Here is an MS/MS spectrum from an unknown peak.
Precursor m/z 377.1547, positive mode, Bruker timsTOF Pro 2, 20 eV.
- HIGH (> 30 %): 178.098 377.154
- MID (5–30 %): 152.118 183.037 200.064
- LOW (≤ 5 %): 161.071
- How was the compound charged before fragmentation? [M+H]+
- Which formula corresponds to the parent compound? C19H22ClFN4O
- Give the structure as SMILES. O=C(NCC1(c2ccc(F)cc2Cl)CC1)N1CCCC(c2ccn[nH]2)C1
- Name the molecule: N-{[1-(2-chloro-4-fluorophenyl)cyclopropyl]methyl}-3-(1H-pyrazol-5-yl)piperidine-1-carboxamide
